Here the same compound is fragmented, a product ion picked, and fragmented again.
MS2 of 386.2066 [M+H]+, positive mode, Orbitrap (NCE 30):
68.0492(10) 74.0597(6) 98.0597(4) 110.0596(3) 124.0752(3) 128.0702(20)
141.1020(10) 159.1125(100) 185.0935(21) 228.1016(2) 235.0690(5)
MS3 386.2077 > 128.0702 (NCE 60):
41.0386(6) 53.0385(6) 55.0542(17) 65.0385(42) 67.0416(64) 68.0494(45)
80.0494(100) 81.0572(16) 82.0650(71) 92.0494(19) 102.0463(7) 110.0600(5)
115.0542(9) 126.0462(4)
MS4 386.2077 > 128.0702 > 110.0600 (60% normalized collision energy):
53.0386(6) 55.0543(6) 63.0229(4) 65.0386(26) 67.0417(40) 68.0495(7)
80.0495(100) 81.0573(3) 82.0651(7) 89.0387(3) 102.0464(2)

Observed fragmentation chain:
C21H28N3O4+ -(C15H18N2O2)-> C6H10NO2+ -(H2O)-> C6H8NO+
formula	C21H27N3O4
smiles	CNC(=O)CC1CN(C(=O)NCCc2ccc(OC)c3ccccc23)CC1O
